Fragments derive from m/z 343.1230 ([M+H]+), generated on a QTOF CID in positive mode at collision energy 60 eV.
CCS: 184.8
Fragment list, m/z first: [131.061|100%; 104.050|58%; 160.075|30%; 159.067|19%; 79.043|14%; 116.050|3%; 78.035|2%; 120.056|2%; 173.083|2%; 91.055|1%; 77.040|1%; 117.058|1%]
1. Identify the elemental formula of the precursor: C17H19N4O2S+
2. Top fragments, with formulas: 159.067 C8H7N4+; 79.043 C5H5N+
3. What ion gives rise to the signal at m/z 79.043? C5H5N+
4. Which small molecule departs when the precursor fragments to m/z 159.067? C9H12O2S
5. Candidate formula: C17H18N4O2S
6. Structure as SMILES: CC(CS(=O)(=O)Nc1cc(-c2cccnc2)n[nH]1)c1ccccc1
